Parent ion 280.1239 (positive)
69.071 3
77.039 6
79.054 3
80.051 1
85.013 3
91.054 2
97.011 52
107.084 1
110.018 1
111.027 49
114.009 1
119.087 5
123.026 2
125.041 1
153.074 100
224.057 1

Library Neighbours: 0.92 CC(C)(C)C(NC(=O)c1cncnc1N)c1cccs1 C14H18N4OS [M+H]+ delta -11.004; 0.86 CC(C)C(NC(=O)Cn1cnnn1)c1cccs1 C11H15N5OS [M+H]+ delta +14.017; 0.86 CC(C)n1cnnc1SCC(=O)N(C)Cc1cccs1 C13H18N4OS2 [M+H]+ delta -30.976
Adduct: [M+H]+
Formula: C12H17N5OS
Groups: amide; thiophene
Smiles: CC(C)(C)C(NC(=O)Cn1cnnn1)c1cccs1
Instrument: Bruker timsTOF Pro 2
Collision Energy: 20/40/60 eV combined
